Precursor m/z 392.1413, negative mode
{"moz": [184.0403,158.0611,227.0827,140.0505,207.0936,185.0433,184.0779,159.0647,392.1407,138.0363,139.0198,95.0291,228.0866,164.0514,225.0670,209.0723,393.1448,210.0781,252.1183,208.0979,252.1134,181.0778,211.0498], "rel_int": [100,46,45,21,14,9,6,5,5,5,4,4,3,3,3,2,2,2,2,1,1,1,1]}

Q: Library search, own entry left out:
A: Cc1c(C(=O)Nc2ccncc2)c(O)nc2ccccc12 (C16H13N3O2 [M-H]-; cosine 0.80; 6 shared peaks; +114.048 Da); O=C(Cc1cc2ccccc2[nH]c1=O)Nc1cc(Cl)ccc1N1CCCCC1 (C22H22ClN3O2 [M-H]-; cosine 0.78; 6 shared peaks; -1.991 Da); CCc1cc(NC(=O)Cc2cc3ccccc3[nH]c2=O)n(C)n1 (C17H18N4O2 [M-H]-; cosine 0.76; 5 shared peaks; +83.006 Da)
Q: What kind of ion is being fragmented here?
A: [M-H]-
Q: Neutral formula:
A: C22H20FN3O3
Q: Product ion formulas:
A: 227.0827 C13H11N2O2-, 184.0403 C11H6NO2-, 158.0611 C10H8NO-
Q: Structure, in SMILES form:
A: Cc1c(C(=O)N2CCN(C(=O)c3ccc(F)cc3)CC2)c(O)nc2ccccc12
Q: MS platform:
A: Bruker timsTOF Pro 2
Q: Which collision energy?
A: 40 eV
Q: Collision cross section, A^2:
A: 198.7
